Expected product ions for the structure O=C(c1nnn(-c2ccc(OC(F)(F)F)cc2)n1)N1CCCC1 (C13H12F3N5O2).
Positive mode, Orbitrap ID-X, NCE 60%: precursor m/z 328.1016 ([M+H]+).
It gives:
55.0177 (4), 55.0541 (100), 56.0129 (11), 68.9945 (15), 70.0649 (12), 72.0805 (9), 83.0290 (3), 98.0598 (54), 109.0447 (4), 110.0398 (2), 149.0208 (7), 173.0209 (3), 174.0162 (4), 175.0366 (6), 176.0319 (21), 229.0222 (4), 247.0327 (12)
